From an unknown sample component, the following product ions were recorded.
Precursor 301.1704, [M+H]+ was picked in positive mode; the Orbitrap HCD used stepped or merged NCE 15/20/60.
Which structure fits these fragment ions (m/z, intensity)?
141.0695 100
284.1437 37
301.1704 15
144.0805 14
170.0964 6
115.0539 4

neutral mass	300.1626
formula	C21H20N2
rdbe	13
class	Benzenoids > Naphthalenes
smiles	c1ccc2c(CNCCc3c[nH]c4ccccc34)cccc2c1
